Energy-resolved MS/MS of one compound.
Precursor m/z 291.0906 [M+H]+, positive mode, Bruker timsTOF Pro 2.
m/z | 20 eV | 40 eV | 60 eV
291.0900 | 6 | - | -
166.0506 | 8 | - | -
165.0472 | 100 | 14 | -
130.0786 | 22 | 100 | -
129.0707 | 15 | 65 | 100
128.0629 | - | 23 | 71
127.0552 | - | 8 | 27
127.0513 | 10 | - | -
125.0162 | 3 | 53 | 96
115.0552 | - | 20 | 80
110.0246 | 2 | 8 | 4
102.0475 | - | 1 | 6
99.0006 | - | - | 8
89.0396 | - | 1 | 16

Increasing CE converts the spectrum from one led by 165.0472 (C10H10Cl+) to one led by 129.0707 (C10H9+).
{"formula": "C15H15ClN2O2", "smiles": "Cc1cnc(C(=O)NC2CC(c3ccc(Cl)cc3)C2)o1"}
